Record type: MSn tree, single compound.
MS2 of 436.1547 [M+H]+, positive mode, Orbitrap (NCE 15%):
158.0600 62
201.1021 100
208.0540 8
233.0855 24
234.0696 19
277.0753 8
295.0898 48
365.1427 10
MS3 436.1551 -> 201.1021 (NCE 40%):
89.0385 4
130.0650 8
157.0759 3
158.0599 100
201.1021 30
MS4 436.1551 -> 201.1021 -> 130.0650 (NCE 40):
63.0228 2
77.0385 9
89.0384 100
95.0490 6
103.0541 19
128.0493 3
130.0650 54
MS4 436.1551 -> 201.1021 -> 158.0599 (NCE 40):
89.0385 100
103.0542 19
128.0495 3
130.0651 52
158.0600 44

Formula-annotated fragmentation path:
C21H22N7O2S+ -(C9H9N5OS)-> C12H13N2O+ -(C3H5NO)-> C9H8N+
C21H22N7O2S+ -(C9H9N5OS)-> C12H13N2O+ -(C2H5N)-> C10H8NO+
{"formula": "C21H21N7O2S", "smiles": "Cn1c(C(=O)NCCNC(=O)c2c(-n3cnnn3)sc3c2CCC3)cc2ccccc21"}
